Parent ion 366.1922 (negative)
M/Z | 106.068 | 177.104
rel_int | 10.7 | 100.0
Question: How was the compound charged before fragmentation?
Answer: [M-H]-
Question: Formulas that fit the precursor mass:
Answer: C15H25F4N5O (-0.1 ppm), C12H29N7O4S (-1.9 ppm), C20H25N5O2 (-3.7 ppm), C19H30ClN3O2 (-8.7 ppm), C14H27F2N5O4 (-9.9 ppm); 33 CHNOPSFCl formulas within 10 ppm
Question: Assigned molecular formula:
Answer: C20H25N5O2
Question: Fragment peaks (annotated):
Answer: 177.104 C10H13N2O-, 106.068 C7H8N-
Question: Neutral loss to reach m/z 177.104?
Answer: C10H11N3O
Question: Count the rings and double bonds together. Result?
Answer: 11
Question: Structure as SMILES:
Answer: Cc1ccc(NC(=O)CN(C)C(=O)C2CCN(c3cnccn3)CC2)cc1
Question: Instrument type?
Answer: Bruker timsTOF Pro 2
Question: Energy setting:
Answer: 40 eV
Question: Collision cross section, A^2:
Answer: 206.7
